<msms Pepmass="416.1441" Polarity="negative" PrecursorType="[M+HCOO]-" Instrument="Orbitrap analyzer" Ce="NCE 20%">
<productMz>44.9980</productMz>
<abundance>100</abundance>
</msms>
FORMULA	C17H20F3N3O3
GROUPS	amide, tertiary amine, benzene ring, piperazine, trifluoromethyl
SMILES	NC(=O)CN1CCN(C(=O)C2CC2c2ccc(OC(F)(F)F)cc2)CC1
